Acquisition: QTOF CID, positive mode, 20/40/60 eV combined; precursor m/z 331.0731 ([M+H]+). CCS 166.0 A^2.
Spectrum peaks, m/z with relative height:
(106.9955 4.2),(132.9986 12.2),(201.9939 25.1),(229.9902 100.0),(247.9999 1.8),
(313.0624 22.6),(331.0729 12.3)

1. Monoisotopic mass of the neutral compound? 330.0650
2. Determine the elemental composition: C14H13F3N2O2S
3. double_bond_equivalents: 8
4. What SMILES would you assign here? CC1(O)CCN(C(=O)c2cccc3sc(C(F)(F)F)nc23)C1
